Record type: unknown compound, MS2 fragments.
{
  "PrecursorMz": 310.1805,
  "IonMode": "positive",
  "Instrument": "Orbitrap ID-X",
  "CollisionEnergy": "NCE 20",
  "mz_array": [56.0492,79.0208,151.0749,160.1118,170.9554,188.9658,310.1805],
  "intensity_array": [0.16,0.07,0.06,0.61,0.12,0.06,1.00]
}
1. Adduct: [M+H-H2O]+
2. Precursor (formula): C20H24NO2+
3. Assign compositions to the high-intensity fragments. 160.1118 C11H14N+, 151.0749 C9H11O2+, 56.0492 C3H6N+
4. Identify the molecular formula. C20H25NO3
5. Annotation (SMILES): C1CC(O)(c2ccccc2)CCN1C(C)C(O)c1ccc(O)cc1
6. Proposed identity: Traxoprodil
